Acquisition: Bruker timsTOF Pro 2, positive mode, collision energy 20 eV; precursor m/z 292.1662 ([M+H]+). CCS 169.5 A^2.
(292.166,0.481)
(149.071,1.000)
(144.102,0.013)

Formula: C15H21N3O3
Groups: urea, pyridine, morpholine
Smiles: Cc1ccc(NC(=O)N2CCOC3(CCOC3)C2)c(C)n1
